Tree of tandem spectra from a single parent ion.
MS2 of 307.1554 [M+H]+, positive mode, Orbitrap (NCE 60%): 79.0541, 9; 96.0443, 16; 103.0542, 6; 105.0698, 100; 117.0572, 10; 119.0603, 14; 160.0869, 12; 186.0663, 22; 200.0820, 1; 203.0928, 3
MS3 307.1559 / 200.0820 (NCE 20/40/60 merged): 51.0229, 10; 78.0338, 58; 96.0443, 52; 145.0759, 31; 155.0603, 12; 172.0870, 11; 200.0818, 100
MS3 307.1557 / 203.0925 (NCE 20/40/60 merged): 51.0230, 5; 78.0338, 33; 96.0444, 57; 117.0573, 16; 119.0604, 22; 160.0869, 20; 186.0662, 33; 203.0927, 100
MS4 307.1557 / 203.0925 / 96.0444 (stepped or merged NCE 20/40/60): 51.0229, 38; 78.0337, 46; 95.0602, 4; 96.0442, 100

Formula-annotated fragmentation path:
C18H19N4O+, minus C7H9N gives C11H10N3O+
C18H19N4O+, minus C8H8 gives C10H11N4O+
1. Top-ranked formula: C18H18N4O
2. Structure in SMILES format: Cc1c(C(=O)NC(C)c2ccccc2)cnn1-c1ccccn1
3. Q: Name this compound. 5-methyl-N-(1-phenylethyl)-1-(2-pyridinyl)-1H-pyrazole-4-carboxamide
